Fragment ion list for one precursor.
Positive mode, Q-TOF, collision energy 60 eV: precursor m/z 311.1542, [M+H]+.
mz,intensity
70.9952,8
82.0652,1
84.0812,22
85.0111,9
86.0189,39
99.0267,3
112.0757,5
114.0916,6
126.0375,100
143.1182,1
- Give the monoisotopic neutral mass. 310.1463
- What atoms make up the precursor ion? C14H23N4O2S+
- Fragment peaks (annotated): 126.0375 C6H8NS+; 114.0916 C6H12NO+; 84.0812 C5H10N+
- Fragment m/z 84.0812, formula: C5H10N+
- m/z 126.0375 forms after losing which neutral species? C8H15N3O2
- Is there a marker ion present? 84.0812 = tetrahydropyridinium (piperidine type)
- Deduce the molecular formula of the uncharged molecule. C14H22N4O2S
- RDB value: 6
- Which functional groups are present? amide; urea; piperidine; thiazole
- Candidate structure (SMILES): CNC(=O)C1CCCN(C(=O)NCc2nc(C)c(C)s2)C1
- Putative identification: N1-[(4,5-dimethyl-1,3-thiazol-2-yl)methyl]-N3-methylpiperidine-1,3-dicarboxamide
